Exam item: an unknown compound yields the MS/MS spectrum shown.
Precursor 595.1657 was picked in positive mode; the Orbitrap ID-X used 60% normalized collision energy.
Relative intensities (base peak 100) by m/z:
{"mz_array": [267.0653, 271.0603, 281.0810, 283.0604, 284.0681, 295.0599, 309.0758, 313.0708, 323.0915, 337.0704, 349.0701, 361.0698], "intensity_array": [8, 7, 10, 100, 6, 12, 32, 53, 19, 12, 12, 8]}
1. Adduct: [M+H]+
2. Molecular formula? C27H30O15
3. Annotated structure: O=c1cc(-c2ccc(O)cc2)oc2cc(OC3OC(CO)C(O)C(O)C3O)c(C3OC(CO)C(O)C(O)C3O)c(O)c12
4. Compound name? Saponarin
5. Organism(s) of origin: Plagiomnium cuspidatum, Hordeum vulgare, Bryonia dioica, Bryonia alba
